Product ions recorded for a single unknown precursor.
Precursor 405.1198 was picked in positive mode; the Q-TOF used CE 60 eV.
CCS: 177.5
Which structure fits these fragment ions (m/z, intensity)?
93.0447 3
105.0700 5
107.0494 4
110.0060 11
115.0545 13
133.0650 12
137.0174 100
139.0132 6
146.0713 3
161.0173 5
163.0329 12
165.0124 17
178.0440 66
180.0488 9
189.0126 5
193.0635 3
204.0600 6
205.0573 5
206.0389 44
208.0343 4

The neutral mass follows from [M+H]+ as 405.1198 - 1.0073 = 404.1125 Da.
Within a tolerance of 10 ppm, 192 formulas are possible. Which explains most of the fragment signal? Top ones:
C14H16N10O3S -0.6 ppm, 100%
C16H19F3N4O3S -1.2 ppm, 100%
C19H18F2N4O2S +1.7 ppm, 100%
While C19H18F2N4O2S and C14H16N10O3S explain an equal share of the peaks, the assignment goes to C19H18F2N4O2S (+1.7 ppm, RDBE 12).
My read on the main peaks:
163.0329 C8H7N2S+, loss of C11H12F2N2O2
161.0173 C8H5N2S+, loss of C11H14F2N2O2
133.0650 C9H9O+, loss of C10H10F2N4OS
115.0545 C9H7+, loss of C10H12F2N4O2S
105.0700 C8H9+, loss of C11H10F2N4O2S
Taken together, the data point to 4-amino-N-[(1R,2S)-2-[4-(difluoromethoxy)phenyl]cyclopropyl]-2,5-dimethylthieno[2,3-d]pyrimidine-6-carboxamide (C19H18F2N4O2S; Cc1nc(N)c2c(C)c(C(=O)NC3CC3c3ccc(OC(F)F)cc3)sc2n1).
